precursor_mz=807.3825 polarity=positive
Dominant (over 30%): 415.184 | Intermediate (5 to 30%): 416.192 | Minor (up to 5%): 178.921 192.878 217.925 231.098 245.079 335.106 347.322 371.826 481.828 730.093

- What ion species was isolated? [2M+Na]+
- Empirical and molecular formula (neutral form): C21H24N6O2
- SMILES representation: CCOc1cc(C)nc(N2CCN(C(=O)c3ccn(-c4ccccc4)n3)CC2)n1
- MS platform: Bruker timsTOF Pro 2
- Which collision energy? 20/40/60 eV combined
- CCS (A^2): 290.5
